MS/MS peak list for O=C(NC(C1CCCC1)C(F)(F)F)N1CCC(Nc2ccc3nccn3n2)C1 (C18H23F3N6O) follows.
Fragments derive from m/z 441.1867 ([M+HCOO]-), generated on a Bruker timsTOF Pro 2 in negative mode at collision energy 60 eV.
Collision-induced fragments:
> 30 %: 118.041, 133.052, 202.110
5–30 %: 159.068, 200.094
≤ 5 %: 91.030, 147.067
CCS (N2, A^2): 200.9
